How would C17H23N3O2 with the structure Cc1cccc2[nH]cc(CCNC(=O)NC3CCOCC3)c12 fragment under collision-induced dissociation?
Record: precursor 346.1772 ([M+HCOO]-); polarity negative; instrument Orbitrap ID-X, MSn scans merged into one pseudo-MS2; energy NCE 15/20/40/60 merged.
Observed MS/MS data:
{41.9984, 234} {44.9978, 264} {130.0662, 22} {143.0828, 23} {144.0819, 20} {156.0818, 50} {173.1083, 999} {300.1715, 732}
